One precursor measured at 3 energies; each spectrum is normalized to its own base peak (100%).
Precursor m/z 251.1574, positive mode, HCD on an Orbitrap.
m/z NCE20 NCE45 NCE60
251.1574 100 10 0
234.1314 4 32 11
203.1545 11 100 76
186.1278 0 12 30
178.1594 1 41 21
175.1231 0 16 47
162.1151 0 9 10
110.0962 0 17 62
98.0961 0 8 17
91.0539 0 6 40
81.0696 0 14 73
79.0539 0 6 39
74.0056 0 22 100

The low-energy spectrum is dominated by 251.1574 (C14H23N2S+), the high-energy spectrum by 74.0056 (C2H4NS+).
Adduct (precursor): [M+H]+. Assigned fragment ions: 234.1314 C14H20NS+, 203.1545 C13H19N2+, 186.1278 C13H16N+, 178.1594 C12H20N+, 175.1231 C11H15N2+, 110.0962 C7H12N+, 98.0961 C6H12N+, 91.0539 C7H7+. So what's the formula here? C14H22N2S. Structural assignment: CSC1=NC2(CCCCC2)C2=C(CCCC2)N1.
